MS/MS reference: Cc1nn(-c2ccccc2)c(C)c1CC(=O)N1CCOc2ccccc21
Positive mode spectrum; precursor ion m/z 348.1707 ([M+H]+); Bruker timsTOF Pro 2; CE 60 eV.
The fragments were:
[118.066,0.166] <C8H8N+>,
[128.051,0.162] <C9H6N+>,
[130.066,0.357] <C9H8N+>,
[143.073,0.272] <C10H9N+>,
[144.081,0.977] <C10H10N+>,
[168.081,0.167] <C12H10N+>,
[185.108,1.000] <C12H13N2+>
